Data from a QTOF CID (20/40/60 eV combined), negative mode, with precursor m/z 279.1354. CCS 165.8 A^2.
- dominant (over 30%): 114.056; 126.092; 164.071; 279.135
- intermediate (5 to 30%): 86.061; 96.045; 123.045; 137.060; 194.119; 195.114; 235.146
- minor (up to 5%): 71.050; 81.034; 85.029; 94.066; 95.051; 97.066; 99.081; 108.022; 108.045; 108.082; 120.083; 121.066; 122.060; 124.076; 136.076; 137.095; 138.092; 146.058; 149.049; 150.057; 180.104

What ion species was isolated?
[M-H]-
Formulas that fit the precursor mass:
C14H26ClFS (-0.4 ppm), C14H20N2O4 (+1.3 ppm), C9H21ClN6O2 (+4.4 ppm), C8H21N6O3P (+5.0 ppm); 18 CHNOPSFCl formulas within 10 ppm
Molecular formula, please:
C14H20N2O4
Observed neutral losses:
CO2 (carbon dioxide) to 235.146
Translate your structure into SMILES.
Cc1noc(C)c1CC(C)C(=O)N(CC(=O)O)C1CC1
Common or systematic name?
2-{N-cyclopropyl-2-[(3,5-dimethyl-1,2-oxazol-4-yl)methyl]propanamido}acetic acid
